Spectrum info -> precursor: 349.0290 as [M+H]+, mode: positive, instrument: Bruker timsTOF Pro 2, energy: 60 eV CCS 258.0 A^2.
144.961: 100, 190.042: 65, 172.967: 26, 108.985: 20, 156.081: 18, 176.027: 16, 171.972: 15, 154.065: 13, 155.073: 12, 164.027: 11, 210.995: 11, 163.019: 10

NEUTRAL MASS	348.0215
FORMULA	C12H14Cl2N4O2S
FRAGMENTS	144.961 C6H3Cl2+; 108.985 C6H2Cl+
SMILES	CC(C)(NS(C)(=O)=O)c1cn(-c2cc(Cl)cc(Cl)c2)nn1
NAME	N-{2-[1-(3,5-dichlorophenyl)-1H-1,2,3-triazol-4-yl]propan-2-yl}methanesulfonamide
